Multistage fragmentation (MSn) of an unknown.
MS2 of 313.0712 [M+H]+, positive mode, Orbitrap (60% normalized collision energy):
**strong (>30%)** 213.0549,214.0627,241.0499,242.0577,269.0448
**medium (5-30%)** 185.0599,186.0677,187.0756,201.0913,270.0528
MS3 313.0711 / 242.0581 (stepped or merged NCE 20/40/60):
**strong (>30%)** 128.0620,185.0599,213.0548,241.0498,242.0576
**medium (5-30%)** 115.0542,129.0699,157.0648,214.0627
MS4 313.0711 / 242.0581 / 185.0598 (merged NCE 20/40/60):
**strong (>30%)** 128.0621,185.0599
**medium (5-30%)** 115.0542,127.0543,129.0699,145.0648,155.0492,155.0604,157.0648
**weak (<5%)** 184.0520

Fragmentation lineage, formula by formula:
C17H13O6+, minus C3H3O2 gives C14H10O4+, minus C2HO2 gives C12H9O2+
1. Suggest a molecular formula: C17H12O6
2. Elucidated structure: COc1cc2c(c3oc(=O)c4c(c13)CCC4=O)C1C=COC1O2
3. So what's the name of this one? AFLATOXIN B1
